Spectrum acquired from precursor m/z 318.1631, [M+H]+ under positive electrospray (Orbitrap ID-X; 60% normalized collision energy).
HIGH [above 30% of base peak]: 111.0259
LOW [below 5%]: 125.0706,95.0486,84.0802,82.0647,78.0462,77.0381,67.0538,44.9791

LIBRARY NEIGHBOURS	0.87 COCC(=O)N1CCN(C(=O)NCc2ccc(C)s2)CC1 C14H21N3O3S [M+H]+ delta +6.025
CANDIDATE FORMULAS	C17H23N3OS (-1.1 ppm), C9H25ClFN7S (-2.0 ppm), C12H26F2NO4P (-2.9 ppm), C18H24NO2P (+4.3 ppm), C9H22ClF2N7O (+5.0 ppm); 15 CHNOPSFCl formulas within 5 ppm
FORMULA	C17H23N3OS
PRECURSOR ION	C17H24N3OS+
FRAGMENTS	111.0259 C6H7S+
SMILES	CCc1cnc(OC2CCN(Cc3sccc3C)CC2)nc1
